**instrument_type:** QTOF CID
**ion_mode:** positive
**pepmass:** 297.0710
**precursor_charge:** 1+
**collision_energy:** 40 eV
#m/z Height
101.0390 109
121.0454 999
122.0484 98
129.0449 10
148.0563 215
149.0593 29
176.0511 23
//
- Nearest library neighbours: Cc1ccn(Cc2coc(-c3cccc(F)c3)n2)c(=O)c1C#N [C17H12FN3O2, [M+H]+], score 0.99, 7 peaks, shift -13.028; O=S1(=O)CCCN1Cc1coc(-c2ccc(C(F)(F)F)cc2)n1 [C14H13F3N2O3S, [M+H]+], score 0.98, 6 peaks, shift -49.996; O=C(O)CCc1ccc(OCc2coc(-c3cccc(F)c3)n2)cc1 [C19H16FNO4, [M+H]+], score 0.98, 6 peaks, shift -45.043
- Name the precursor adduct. [M+H]+
- Formula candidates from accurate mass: C13H13FN2O3S (+2.1 ppm), C11H18FO4PS (-3.4 ppm), C12H18ClFO3S (-4.0 ppm), C16H9F5 (+4.3 ppm), C11H10F2N6S (-6.2 ppm); 58 CHNOPSFCl formulas within 10 ppm
- Which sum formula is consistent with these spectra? C13H13FN2O3S
- What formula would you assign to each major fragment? 148.0563 C9H7FN+
- Molecular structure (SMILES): O=S1(=O)CCCN1Cc1coc(-c2cccc(F)c2)n1
